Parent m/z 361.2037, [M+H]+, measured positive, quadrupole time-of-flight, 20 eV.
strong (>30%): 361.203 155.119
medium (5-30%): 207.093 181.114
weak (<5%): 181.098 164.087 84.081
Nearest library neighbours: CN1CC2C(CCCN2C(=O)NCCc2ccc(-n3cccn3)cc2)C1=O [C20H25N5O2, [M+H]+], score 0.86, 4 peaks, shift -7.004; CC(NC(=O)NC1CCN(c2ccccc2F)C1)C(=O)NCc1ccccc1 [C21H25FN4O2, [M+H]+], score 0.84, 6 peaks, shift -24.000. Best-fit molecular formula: C19H25FN4O2. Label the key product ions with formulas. 207.093 C11H12FN2O+, 181.114 C10H14FN2+, 155.119 C8H15N2O+, 84.081 C5H10N+. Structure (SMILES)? C1CN(C2CCC2)C(=O)C1NC(=O)NC1CCN(c2ccc(F)cc2)C1.
